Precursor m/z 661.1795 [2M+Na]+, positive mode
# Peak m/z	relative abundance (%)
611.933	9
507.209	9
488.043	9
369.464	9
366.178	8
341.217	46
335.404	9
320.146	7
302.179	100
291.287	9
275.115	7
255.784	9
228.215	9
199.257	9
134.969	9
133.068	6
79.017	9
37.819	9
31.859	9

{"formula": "C18H13N3O3", "smiles": "N(C(=O)c1oc2ccccc2c1C)c1nonc1-c1ccccc1", "name": "3-methyl-N-(4-phenyl-1,2,5-oxadiazol-3-yl)-1-benzofuran-2-carboxamide", "instrument": "Bruker timsTOF Pro 2", "collision_energy": "60 eV", "ccs": "261.2"}
